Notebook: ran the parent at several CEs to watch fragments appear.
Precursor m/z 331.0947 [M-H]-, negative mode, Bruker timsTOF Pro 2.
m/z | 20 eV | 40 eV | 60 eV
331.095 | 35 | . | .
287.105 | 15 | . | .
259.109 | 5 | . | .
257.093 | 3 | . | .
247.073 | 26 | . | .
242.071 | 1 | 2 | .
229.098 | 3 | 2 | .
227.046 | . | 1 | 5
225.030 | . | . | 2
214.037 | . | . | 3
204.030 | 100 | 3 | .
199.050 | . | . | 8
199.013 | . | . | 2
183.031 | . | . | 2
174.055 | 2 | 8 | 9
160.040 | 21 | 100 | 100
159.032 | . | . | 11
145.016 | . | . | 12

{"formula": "C16H16N2O6", "smiles": "CN1C(=O)c2ccc(C(=O)N3CCOC(CC(=O)O)C3)cc2C1=O"}
